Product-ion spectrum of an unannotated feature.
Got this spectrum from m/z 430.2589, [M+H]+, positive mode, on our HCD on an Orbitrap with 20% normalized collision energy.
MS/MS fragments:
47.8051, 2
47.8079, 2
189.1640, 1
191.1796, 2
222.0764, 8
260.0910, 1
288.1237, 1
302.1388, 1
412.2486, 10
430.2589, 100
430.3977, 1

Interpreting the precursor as [M+H]+ gives M = 430.2589 - 1.0073, i.e. 429.2516 Da.
30 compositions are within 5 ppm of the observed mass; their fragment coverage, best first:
C25H35NO5 +0.2 ppm, 87%
C23H37F2NO2S +0.7 ppm, 83%
C18H35N7O3S -1.4 ppm, 83%
C20H36ClN5O3 +2.2 ppm, 83%
C19H36N5O4P +2.6 ppm, 79%
C25H35NO5 was retained as the molecular formula: +0.2 ppm, RDBE 9, best fragment agreement.
Consistent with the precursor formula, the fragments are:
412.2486 C25H34NO4+, loss of water (H2O)
222.0764 C11H12NO4+, loss of C14H24O
Structural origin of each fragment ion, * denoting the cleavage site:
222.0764 *Cc1c(O)cc2c(c1O*)CN(CCO)C2=O
Name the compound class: Organoheterocyclic compounds > Isoindoles and derivatives > Isoindolines
Best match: Stachybotramide (C25H35NO5), SMILES CC1CCC2C(C)(C)C(O)CCC2(C)C12Cc1c(O)cc3c(c1O2)CN(CCO)C3=O
